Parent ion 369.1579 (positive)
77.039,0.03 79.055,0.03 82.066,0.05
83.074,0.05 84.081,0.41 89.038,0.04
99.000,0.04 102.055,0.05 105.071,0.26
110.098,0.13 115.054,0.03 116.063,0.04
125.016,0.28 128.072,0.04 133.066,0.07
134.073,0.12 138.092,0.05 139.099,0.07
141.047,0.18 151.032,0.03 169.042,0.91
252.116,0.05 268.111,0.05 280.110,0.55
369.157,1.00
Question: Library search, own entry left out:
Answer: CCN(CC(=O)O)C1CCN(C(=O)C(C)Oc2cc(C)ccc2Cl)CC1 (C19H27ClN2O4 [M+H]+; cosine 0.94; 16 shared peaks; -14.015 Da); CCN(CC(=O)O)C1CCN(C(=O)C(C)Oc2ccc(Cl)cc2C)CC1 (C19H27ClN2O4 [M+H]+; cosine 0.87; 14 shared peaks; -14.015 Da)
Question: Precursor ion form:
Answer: [M+H]+
Question: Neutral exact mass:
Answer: 368.1503
Question: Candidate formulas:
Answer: C18H25ClN2O4 (+0.9 ppm), C14H23F3N4O2S (+3.4 ppm), C13H25ClF4N2O3 (+4.5 ppm), C19H20N4O4 (+5.9 ppm), C9H21F5N8S (-6.5 ppm); 82 CHNOPSFCl formulas within 10 ppm
Question: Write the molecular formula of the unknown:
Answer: C18H25ClN2O4
Question: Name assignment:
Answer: 2-({1-[2-(2-chloro-5-methylphenoxy)propanoyl]piperidin-4-yl}(methyl)amino)acetic acid
Question: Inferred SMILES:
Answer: Cc1ccc(Cl)c(OC(C)C(=O)N2CCC(N(C)CC(=O)O)CC2)c1
Question: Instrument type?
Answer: Bruker timsTOF Pro 2
Question: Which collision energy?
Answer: 20/40/60 eV combined
Question: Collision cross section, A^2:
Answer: 182.8
